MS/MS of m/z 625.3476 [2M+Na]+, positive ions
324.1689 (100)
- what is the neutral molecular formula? C17H23N3O2
- Major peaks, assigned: 324.1689 C17H23N3NaO2+
- Which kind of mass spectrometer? Bruker timsTOF Pro 2
- CE: 40 eV
- CCS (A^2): 283.7
